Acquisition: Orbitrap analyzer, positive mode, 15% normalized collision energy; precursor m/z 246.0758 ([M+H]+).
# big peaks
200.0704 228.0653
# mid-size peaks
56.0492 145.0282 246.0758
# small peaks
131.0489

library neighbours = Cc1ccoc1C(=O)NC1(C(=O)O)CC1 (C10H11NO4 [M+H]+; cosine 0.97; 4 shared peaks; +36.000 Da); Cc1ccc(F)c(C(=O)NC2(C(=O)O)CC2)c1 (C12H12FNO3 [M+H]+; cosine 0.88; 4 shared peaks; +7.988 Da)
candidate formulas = C13H11NO4 (-1.2 ppm), C8H12ClN5O2 (+2.3 ppm), C7H12N5O3P (+3.1 ppm), C14H12FNS (+4.4 ppm), C6H17ClN3O3P (-4.4 ppm); 9 CHNOPSFCl formulas within 5 ppm
formula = C13H11NO4
fragments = 228.0653 C13H10NO3+; 200.0704 C12H10NO2+; 145.0282 C9H5O2+; 56.0492 C3H6N+
neutral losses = H2O (water) to 228.0653, CH2O2 (formic acid (or H2O + CO)) to 200.0704
smiles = O=C(NC1(C(=O)O)CC1)c1cc2ccccc2o1
